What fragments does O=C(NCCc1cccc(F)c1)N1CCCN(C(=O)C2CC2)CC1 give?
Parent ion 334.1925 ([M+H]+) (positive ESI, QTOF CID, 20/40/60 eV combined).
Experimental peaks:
mid (5-30%): 70.066; 96.081; 84.083; 68.049; 137.066; 137.071; 124.113 | high (30-100%): 139.124; 139.086; 334.193; 167.119; 113.107
